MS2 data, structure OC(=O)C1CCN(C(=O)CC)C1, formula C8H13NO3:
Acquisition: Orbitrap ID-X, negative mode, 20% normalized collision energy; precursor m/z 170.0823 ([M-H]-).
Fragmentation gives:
High [above 30% of base peak]: [72.045 [C3H6NO-] / 114.056 [C5H8NO2-] / 126.092 [C7H12NO-] / 170.082 [C8H12NO3-]]
Low [below 5%]: [41.998 [CNO-]]
